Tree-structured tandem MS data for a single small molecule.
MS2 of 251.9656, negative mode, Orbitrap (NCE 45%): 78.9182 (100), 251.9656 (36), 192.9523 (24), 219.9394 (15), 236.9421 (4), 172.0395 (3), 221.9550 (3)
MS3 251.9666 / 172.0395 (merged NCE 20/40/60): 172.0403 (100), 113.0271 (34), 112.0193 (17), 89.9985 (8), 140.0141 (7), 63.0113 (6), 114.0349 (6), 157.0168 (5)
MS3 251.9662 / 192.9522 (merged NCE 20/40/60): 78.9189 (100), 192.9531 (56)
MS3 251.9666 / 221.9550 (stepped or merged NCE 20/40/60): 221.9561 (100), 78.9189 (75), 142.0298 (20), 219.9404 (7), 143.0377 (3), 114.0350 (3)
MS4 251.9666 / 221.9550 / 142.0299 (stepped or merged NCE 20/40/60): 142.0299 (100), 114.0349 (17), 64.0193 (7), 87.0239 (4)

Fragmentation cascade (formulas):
C10H7BrNO2-, minus BrH gives C10H6NO2-
C10H7BrNO2-, minus C2H3O2 gives C8H4BrN-
C10H7BrNO2-, minus CH2O gives C9H5BrNO-, minus BrH gives C9H4NO-
Q: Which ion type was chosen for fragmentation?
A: [M-H]-
Q: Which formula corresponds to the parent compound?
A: C10H8BrNO2
Q: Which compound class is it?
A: Organoheterocyclic compounds > Indoles and derivatives
Q: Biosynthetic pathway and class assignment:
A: Alkaloids / Tryptophan alkaloids / Simple indole alkaloids
Q: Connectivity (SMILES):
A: COC(=O)c1c[nH]c2cc(Br)ccc12
Q: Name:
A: Methyl 6-bromo-1H-indole-3-carboxylate
